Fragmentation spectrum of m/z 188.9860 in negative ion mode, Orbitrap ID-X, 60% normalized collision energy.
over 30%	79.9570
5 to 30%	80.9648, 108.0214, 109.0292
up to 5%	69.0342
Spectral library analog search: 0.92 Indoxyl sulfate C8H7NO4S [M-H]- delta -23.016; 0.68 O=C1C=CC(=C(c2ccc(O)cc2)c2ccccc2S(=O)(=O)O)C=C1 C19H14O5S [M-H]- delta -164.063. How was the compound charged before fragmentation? [M-H]-. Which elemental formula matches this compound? C6H6O5S. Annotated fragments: 108.0214 C6H4O2-, 80.9648 HO3S-, 79.9570 O3S-. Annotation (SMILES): O=S(=O)(O)c1cc(O)ccc1O. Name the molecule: 2,5-Dihydroxybenzenesulfonic Acid.
